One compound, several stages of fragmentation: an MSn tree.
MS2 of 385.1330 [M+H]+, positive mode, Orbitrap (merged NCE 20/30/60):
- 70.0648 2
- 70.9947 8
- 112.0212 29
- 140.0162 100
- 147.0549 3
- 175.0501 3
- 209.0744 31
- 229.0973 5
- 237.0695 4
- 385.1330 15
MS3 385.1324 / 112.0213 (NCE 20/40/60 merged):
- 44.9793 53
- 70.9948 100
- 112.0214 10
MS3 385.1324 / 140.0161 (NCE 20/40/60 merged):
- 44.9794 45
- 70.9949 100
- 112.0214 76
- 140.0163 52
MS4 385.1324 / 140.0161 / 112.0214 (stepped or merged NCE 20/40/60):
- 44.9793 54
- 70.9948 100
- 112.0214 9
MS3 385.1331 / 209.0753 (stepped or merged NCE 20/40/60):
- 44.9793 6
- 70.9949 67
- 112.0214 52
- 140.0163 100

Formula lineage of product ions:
C19H21N4O3S+, minus C14H15N3O3 gives C5H6NS+
C19H21N4O3S+, minus C13H15N3O2 gives C6H6NOS+, minus CO gives C5H6NS+
C19H21N4O3S+, minus C9H8N2O2 gives C10H13N2OS+
FORMULA: C19H20N4O3S
SMILES: COc1ccc(-c2noc(C3CCCN3C(=O)c3sc(C)nc3C)n2)cc1
NAME: 5-[1-(2,4-DIMETHYL-1,3-THIAZOLE-5-CARBONYL)PYRROLIDIN-2-YL]-3-(4-METHOXYPHENYL)-1,2,4-OXADIAZOLE
